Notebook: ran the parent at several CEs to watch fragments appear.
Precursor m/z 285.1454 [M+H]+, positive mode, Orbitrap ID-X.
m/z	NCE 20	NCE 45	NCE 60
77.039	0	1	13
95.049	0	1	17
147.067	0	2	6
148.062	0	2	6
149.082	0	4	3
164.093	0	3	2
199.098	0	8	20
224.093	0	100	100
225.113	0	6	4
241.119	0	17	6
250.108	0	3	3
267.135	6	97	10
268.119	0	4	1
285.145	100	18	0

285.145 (C14H17N6O+) dominates at low energy and 224.093 (C12H10N5+) at high energy.
Formula	C14H16N6O
Smiles	Cn1ncc2c(Nc3ccccc3)nc(NCCO)nc21
